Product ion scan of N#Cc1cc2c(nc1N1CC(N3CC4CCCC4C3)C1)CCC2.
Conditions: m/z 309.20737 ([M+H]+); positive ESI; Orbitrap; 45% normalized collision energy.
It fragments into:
strong (>30%): 124.11166 [C8H14N+] 198.10224 [C12H12N3+]
medium (5-30%): 138.12730 [C9H16N+] 150.12735 [C10H16N+] 172.08673 [C10H10N3+] 200.11803 [C12H14N3+]
weak (<5%): 81.06946 [C6H9+] 112.11153 [C7H14N+] 136.11185 [C9H14N+] 170.07089 [C10H8N3+] 309.20776 [C19H25N4+]
